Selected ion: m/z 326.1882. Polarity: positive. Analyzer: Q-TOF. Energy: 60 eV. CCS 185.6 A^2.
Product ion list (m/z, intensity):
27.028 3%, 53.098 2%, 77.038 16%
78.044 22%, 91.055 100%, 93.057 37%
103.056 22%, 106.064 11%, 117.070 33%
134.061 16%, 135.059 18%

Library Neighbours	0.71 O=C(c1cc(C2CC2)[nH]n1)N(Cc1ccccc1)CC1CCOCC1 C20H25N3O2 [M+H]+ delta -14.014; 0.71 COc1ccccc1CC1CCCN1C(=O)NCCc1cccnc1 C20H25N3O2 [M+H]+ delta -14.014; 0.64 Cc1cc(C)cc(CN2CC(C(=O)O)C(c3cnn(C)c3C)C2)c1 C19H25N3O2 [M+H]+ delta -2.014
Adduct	[M+H]+
Formula	C19H23N3O2
Fragments	134.061 C8H8NO+, 117.070 C9H9+, 106.064 C7H8N+, 103.056 C8H7+, 91.055 C7H7+, 77.038 C6H5+
Smiles	CNC(=O)c1ccc(NC(=O)C(N)CCc2ccccc2)c(C)c1
